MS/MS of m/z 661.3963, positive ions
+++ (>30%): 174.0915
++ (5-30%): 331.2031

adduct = [2M+H]+
formula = C19H26N2O3
fragments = 331.2031 C19H27N2O3+, 174.0915 C11H12NO+
rdbe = 8
smiles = CC(NC(=O)COC1CCCCC1)c1ccc2c(c1)CCC(=O)N2
name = 2-(cyclohexyloxy)-N-[1-(2-oxo-1,2,3,4-tetrahydroquinolin-6-yl)ethyl]acetamide
instrument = Bruker timsTOF Pro 2
collision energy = 40 eV
ccs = 268.8
